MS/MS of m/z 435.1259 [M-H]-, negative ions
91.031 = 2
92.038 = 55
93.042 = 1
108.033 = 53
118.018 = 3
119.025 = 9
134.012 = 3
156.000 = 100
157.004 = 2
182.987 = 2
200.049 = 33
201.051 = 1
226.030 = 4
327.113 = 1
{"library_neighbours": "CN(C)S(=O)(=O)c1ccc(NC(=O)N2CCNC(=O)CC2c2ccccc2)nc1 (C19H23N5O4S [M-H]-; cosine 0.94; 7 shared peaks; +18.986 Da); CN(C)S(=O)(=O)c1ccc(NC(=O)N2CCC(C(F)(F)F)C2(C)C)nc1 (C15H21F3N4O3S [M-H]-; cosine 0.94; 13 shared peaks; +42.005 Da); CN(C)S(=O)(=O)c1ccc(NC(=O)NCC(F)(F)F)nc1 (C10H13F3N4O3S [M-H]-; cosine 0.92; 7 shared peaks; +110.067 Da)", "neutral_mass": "436.1336", "formula": "C20H25ClN4O3S", "rdbe": "10", "groups": "sulfonamide, urea, benzene ring, pyridine, pyrrolidine, aryl chloride", "smiles": "CN(C)S(=O)(=O)c1ccc(NC(=O)N2CCC(c3cccc(Cl)c3)C2(C)C)nc1", "instrument": "Bruker timsTOF Pro 2", "collision_energy": "60 eV", "ccs": "212.4"}
